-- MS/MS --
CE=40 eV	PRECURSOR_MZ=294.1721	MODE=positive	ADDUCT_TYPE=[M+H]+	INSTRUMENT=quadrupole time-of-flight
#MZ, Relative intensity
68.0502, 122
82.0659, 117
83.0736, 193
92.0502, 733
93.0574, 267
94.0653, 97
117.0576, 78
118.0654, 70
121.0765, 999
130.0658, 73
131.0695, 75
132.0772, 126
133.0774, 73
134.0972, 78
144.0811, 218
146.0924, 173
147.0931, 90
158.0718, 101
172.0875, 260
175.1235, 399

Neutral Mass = 293.1640
Precursor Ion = C17H20N5+
Fragments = 175.1235 C11H15N2+; 121.0765 C7H9N2+; 92.0502 C6H6N+
Formula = C17H19N5
Rdbe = 11
Groups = tertiary amine; aniline nitrogen; nitrile; pyridine; piperidine
Smiles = N#Cc1cccnc1NC1CCN(Cc2ccccn2)CC1
